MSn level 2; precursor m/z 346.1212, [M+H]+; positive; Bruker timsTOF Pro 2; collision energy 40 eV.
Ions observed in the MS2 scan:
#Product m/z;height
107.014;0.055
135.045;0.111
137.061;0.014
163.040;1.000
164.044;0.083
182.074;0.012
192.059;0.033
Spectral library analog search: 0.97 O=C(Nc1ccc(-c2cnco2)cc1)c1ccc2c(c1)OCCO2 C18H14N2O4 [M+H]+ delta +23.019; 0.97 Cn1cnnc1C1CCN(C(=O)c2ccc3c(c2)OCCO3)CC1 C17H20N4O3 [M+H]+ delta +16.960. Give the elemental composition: C19H20ClNO3. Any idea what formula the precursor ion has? C19H21ClNO3+. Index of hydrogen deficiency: 10. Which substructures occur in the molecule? amide, benzene ring, aryl chloride. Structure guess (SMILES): CCc1ccc(Cl)c(CC)c1NC(=O)c1ccc2c(c1)OCCO2. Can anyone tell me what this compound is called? N-(3-chloro-2,6-diethylphenyl)-2,3-dihydro-1,4-benzodioxine-6-carboxamide.
